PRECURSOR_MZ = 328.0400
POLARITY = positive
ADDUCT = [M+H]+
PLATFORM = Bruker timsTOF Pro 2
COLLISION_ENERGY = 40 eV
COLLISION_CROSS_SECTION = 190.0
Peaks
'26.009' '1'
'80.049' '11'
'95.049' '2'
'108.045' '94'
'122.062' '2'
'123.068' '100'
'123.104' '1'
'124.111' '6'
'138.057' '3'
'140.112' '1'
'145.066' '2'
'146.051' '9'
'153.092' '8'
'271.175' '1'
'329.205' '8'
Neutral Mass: 327.0332
Precursor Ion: C14H15ClNO4S+
Fragments: 123.068 C7H9NO+, 108.045 C6H6NO+, 80.049 C5H6N+
Formula: C14H14ClNO4S
Rdbe: 8
Groups: methoxy; aniline nitrogen; sulfonamide; benzene ring; aryl chloride
Smiles: COc1ccccc1NS(=O)(=O)c1cc(Cl)ccc1OC
